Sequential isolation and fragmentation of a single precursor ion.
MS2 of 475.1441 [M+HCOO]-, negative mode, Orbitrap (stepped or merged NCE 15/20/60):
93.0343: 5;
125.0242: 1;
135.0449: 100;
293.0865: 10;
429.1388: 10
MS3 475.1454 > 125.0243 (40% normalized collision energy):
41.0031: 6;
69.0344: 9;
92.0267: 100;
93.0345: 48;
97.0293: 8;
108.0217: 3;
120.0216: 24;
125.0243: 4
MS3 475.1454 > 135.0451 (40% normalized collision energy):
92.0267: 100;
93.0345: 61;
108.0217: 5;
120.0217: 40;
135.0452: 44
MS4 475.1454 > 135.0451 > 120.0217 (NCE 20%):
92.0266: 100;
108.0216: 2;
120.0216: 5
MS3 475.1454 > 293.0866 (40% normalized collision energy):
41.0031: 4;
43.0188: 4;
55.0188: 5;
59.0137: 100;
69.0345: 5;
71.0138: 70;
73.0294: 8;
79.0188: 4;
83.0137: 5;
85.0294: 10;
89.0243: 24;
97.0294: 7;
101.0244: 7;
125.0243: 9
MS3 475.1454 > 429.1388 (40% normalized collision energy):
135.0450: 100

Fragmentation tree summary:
C20H27O13- -(C14H22O10)-> C6H5O3-
C20H27O13- -(C12H20O11)-> C8H7O2- -(CH3)-> C7H4O2-
C20H27O13- -(C9H10O4)-> C11H17O9-
C20H27O13- -(CH2O2)-> C19H25O11-
What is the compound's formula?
C19H26O11
Library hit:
Bungeiside C
Structure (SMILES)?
C1(O)COC(OCC2OC(Oc3ccc(C(C)=O)cc3)C(O)C(O)C2O)C(O)C1O
Most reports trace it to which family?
Asteraceae
